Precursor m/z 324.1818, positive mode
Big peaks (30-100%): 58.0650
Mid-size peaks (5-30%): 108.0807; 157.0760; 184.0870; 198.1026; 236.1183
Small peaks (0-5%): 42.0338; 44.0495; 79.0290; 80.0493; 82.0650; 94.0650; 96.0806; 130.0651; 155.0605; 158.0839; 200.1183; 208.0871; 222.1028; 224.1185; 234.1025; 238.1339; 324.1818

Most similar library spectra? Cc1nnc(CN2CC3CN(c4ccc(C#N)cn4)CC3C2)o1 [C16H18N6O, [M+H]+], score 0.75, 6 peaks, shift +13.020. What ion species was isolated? [M+H]+. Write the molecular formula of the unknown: C18H21N5O. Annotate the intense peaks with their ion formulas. 236.1183 C15H14N3+; 184.0870 C11H10N3+; 157.0760 C10H9N2+; 108.0807 C7H10N+; 58.0650 C3H8N+. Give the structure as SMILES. NC(=O)CN1CC2CN(c3ccc(-c4ccccc4)nn3)CC2C1. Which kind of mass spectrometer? Orbitrap ID-X. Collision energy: 60% (normalized).
